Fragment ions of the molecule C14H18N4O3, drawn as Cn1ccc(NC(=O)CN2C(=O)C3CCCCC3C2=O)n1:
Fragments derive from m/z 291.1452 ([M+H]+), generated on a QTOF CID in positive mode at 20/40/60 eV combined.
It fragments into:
Tall, 30-100%: 166.087 [C9H12NO2+]	291.145 [C14H19N4O3+]. Medium, 5-30%: 81.070 [C6H9+]	95.049 [C6H7O+]	95.086 [C7H11+]	98.072 [C4H8N3+]	110.097 [C7H12N+]	194.081 [C10H12NO3+].
CCS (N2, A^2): 234.6
